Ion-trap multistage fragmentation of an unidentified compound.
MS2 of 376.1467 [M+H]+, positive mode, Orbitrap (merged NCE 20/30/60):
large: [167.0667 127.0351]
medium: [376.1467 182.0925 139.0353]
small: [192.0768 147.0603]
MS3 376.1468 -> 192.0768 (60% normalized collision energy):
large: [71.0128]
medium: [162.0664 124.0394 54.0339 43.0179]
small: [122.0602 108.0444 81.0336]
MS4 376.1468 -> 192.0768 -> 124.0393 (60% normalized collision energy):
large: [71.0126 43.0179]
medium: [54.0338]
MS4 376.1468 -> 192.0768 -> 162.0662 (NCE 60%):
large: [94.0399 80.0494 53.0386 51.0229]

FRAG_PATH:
C19H20F2N3O3+ -(C10H10F2O)-> C9H10N3O2+ -(CH2O)-> C8H8N3O+
Q: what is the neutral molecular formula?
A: C19H19F2N3O3
Q: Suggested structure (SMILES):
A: O=C(NCc1nc2c(c(=O)[nH]1)COCC2)C1(c2c(F)cccc2F)CCC1
